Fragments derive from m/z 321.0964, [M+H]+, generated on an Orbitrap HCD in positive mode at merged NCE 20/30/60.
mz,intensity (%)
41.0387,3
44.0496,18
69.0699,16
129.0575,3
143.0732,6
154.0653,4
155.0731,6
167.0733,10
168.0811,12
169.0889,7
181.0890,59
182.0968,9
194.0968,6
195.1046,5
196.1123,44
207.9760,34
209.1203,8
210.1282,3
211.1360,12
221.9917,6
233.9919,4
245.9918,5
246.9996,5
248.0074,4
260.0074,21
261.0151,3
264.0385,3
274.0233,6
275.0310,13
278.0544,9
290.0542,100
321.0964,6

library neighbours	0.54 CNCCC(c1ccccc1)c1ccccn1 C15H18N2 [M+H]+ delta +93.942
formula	C16H21BrN2
fragments	290.0542 C15H17BrN+, 260.0074 C13H11BrN+, 207.9760 C9H7BrN+, 196.1123 C14H14N+, 181.0890 C13H11N+
rdbe	7
class	Organoheterocyclic compounds > Indoles and derivatives > Tryptamines and derivatives
np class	Alkaloids > Tryptophan alkaloids > Simple indole alkaloids
groups	secondary amine; benzene ring; indole; aryl bromide
smiles	c1(Br)ccc2c(CCNC)c(C(C)(C)C=C)[nH]c2c1
name	desformylflustrabromine
main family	Flustridae
